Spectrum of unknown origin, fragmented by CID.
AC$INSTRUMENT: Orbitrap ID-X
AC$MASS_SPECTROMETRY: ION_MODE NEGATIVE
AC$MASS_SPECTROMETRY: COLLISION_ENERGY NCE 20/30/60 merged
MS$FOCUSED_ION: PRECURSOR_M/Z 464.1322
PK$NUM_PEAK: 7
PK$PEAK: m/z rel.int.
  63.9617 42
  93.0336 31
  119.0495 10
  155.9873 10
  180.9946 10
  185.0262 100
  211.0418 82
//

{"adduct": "[M-H]-", "formula": "C21H27N3O5S2", "groups": "sulfone, tertiary amine, benzene ring, pyridine, piperazine", "smiles": "C1CN(C2CS(=O)(=O)CC2S(=O)(=O)c2ccc(OCC)cc2)CCN1c1ccccn1"}
